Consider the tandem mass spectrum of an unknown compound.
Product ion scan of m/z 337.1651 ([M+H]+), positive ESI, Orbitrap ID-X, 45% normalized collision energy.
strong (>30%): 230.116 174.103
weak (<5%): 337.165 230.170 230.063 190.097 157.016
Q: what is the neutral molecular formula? C19H20N4O2
Identify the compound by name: 4-{5-[(3-METHYLPHENOXY)METHYL]-1,2,4-OXADIAZOL-3-YL}-2-(PYRROLIDIN-1-YL)PYRIDINE
Which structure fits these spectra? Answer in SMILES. Cc1cccc(OCc2nc(-c3ccnc(N4CCCC4)c3)no2)c1
